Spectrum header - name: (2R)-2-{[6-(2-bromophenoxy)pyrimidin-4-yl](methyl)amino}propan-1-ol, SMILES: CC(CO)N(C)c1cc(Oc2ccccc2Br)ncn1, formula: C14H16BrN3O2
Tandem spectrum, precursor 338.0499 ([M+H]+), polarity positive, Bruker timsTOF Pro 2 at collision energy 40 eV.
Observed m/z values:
[81.0457] 26
[82.0298] 18
[173.0712] 12
[198.9873] 28
[200.0826] 37
[252.9978] 10
[280.0086] 100
[338.0507] 25
Collision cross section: 166.8
